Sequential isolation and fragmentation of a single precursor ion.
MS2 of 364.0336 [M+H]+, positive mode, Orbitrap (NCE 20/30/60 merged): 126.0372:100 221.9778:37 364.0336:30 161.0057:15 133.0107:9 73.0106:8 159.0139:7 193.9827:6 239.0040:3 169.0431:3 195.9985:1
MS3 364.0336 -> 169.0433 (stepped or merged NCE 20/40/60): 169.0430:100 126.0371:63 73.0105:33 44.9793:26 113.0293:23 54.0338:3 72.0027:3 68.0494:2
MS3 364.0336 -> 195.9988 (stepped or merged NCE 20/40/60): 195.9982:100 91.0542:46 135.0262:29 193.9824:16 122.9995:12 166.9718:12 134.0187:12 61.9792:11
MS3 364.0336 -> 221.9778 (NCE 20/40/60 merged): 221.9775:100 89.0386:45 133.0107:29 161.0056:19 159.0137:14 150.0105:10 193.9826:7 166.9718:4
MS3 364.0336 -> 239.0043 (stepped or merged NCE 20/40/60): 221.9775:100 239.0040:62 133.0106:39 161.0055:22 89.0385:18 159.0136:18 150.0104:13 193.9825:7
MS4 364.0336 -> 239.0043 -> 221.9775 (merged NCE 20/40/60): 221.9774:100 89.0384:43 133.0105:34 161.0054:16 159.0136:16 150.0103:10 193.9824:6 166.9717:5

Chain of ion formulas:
C16H15ClN3OS2+ -(C9H6ClNS)-> C7H9N2OS+
C16H15ClN3OS2+ -(C7H8N2OS)-> C9H7ClNS+
C16H15ClN3OS2+ -(C6H10N2S)-> C10H5ClNOS+
C16H15ClN3OS2+ -(C6H7NS)-> C10H8ClN2OS+ -(H3N)-> C10H5ClNOS+
Which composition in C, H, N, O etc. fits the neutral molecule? C16H14ClN3OS2. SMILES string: O=C(NCCc1nc(C)cs1)c1sc(Cl)nc1-c1ccccc1.
